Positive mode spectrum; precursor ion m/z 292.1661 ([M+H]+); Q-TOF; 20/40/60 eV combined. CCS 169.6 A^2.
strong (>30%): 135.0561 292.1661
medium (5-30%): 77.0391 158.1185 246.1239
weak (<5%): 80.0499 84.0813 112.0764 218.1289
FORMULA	C15H21N3O3
FRAGMENTS	158.1185 C8H16NO2+, 135.0561 C7H7N2O+, 77.0391 C6H5+
SMILES	CCOC(=O)C1CCN(C(=O)c2n[nH]c3c2CCC3)CC1
